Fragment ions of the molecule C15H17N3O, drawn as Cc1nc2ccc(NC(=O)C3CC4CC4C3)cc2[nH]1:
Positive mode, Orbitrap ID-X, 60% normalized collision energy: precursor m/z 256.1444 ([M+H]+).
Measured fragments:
over 30% | 81.0698 [C6H9+], 147.0790 [C8H9N3+], 148.0868 [C8H10N3+], 149.0708, 174.0663 [C9H8N3O+], 202.0974 [C11H12N3O+]
5 to 30% | 79.0541 [C6H7+], 80.0493 [C5H6N+], 107.0603, 108.0443 [C6H6NO+], 120.0680, 131.0603 [C8H7N2+], 133.0634 [C7H7N3+], 146.0712 [C8H8N3+], 160.0868 [C9H10N3+], 256.1445 [C15H18N3O+]
up to 5% | 121.0760, 133.0395, 174.1025 [C10H12N3+], 184.0868 [C11H10N3+]
